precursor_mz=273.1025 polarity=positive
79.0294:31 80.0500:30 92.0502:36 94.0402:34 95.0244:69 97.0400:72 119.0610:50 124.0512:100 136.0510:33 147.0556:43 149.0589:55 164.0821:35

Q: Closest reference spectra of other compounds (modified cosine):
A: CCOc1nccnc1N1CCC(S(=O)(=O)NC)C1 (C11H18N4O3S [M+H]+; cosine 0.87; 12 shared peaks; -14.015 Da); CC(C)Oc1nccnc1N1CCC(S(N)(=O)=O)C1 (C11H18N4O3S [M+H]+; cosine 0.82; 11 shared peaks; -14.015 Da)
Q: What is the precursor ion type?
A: [M+H]+
Q: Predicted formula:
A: C10H16N4O3S
Q: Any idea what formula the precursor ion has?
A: C10H17N4O3S+
Q: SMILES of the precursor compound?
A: CCOc1nccnc1N1CCC(S(N)(=O)=O)C1
Q: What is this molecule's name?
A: 1-(3-ethoxypyrazin-2-yl)pyrrolidine-3-sulfonamide
Q: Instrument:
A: Bruker timsTOF Pro 2
Q: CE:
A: 60 eV
Q: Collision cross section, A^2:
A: 158.1
